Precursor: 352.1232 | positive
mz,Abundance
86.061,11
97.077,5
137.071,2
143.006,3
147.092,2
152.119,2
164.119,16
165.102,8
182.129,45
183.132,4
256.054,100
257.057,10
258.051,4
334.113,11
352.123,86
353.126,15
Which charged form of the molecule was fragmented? [M+H]+. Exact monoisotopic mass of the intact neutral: 351.1150. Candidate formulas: C14H20ClF2N3O3 (-0.6 ppm), C17H19ClFN3O2 (+2.7 ppm), C12H24F3NO3S2 (+2.7 ppm), C11H19F5N3O2P (+6.9 ppm), C16H27Cl2NOS (-8.9 ppm); 78 CHNOPSFCl formulas within 10 ppm. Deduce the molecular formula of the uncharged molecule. C17H19ClFN3O2. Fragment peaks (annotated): 334.113 C17H18ClFN3O+; 256.054 C12H12ClFNO2+; 182.129 C9H16N3O+; 164.119 C9H14N3+; 86.061 C4H8NO+. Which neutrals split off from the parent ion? H2O (water) to 334.113. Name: 2-(3-chloro-2-fluorophenyl)-N-[(2R,3S)-2-(1,3-dimethyl-1H-pyrazol-4-yl)oxolan-3-yl]acetamide. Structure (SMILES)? Cc1nn(C)cc1C1OCCC1NC(=O)Cc1cccc(Cl)c1F. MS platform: Bruker timsTOF Pro 2. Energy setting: 20 eV. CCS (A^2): 176.3.
